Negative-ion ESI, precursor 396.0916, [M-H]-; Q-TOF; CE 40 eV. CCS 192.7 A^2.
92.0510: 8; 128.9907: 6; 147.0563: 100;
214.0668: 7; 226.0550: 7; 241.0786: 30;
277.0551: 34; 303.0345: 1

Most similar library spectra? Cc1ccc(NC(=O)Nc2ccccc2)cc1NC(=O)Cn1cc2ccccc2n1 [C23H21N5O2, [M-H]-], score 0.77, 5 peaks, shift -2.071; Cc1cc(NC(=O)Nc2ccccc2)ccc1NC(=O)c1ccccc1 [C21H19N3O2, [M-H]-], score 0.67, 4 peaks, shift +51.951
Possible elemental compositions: C21H17ClFN3O2 (-1.1 ppm), C17H19NO10 (-5.1 ppm), C20H22Cl2FNO2 (-5.8 ppm), C13H17F6NO6 (+7.2 ppm); 169 CHNOPSFCl formulas within 10 ppm
Predicted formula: C21H17ClFN3O2
Peak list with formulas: 277.0551 C14H11ClFN2O-; 241.0786 C14H10FN2O-; 147.0563 C8H7N2O-
SMILES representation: Cc1ccc(NC(=O)Nc2ccccc2)cc1NC(=O)c1ccc(F)cc1Cl
